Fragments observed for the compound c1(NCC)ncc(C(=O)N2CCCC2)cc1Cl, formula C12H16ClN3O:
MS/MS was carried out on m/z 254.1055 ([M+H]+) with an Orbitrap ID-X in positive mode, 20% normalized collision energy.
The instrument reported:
major (above 30% of base peak)	254.106 [C12H17ClN3O+]
moderate (5-30%)	183.032 [C8H8ClN2O+],185.048 [C8H10ClN2O+]
minor (below 5%)	226.075 [C10H13ClN3O+]
